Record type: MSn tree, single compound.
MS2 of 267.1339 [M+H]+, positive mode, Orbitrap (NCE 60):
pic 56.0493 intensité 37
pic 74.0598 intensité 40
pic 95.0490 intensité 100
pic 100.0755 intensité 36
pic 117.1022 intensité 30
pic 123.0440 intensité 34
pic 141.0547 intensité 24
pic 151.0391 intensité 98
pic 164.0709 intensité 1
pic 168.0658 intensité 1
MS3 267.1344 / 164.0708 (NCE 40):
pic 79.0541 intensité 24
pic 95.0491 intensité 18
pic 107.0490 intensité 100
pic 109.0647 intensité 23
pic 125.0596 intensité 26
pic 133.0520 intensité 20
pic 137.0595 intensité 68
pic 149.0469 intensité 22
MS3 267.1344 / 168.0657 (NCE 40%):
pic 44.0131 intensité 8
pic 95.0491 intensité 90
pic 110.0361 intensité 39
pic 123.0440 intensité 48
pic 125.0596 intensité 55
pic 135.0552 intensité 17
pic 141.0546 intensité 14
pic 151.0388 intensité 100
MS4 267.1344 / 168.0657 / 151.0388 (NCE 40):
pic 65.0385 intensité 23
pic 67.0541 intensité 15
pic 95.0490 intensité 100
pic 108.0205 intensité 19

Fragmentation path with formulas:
C13H19N2O4+, minus C4H9NO2 gives C9H10NO2+
C13H19N2O4+, minus C5H9NO gives C8H10NO3+, minus H3N gives C8H7O3+
Question: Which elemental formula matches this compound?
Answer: C13H18N2O4
Question: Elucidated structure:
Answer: COc1ccc(O)c(C(=O)NCC2CNCCO2)c1
